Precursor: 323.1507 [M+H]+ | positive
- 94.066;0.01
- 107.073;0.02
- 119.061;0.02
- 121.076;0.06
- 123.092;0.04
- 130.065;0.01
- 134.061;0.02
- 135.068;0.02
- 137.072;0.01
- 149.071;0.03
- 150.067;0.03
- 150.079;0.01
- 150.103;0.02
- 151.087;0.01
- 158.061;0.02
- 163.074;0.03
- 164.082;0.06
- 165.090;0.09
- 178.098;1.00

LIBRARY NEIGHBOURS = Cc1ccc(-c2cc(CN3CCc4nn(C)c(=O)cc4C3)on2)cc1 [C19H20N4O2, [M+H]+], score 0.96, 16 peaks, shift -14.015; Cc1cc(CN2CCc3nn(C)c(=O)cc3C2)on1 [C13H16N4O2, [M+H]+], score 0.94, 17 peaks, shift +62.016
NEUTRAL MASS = 322.1430
CANDIDATE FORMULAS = C11H18N10S (-0.7 ppm), C18H18N4O2 (+1.4 ppm), C12H22F4O5 (+9.6 ppm), C13H16F2N8 (-9.9 ppm), C16H28Cl2O2 (-10.0 ppm); 41 CHNOPSFCl formulas within 10 ppm
FORMULA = C18H18N4O2
FRAGMENTS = 178.098 C9H12N3O+; 164.082 C8H10N3O+; 149.071 C8H9N2O+; 123.092 C7H11N2+; 121.076 C7H9N2+
SMILES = c1cccc(-c2cc(CN3CCc4nn(C)c(=O)cc4C3)on2)c1
NAME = 2-methyl-6-[(3-phenyl-1,2-oxazol-5-yl)methyl]-2H,3H,5H,6H,7H,8H-pyrido[4,3-c]pyridazin-3-one
INSTRUMENT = Bruker timsTOF Pro 2
COLLISION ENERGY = 40 eV
CCS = 168.7
